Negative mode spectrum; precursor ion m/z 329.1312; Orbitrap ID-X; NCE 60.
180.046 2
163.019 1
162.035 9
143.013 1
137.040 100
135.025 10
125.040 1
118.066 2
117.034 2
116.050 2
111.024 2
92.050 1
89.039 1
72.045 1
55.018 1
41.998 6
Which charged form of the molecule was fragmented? [M-H]-
Which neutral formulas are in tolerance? C18H19FN2O3 (+1.5 ppm), C16H21F3N2S (+2.2 ppm), C8H20F2N8O2S (-4.0 ppm); 29 CHNOPSFCl formulas within 5 ppm
Provide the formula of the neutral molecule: C18H19FN2O3
Is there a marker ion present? 41.998 = cyanate
Give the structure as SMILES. O=C(NCC(CO)Cc1cccnc1)C1Cc2cc(F)ccc2O1
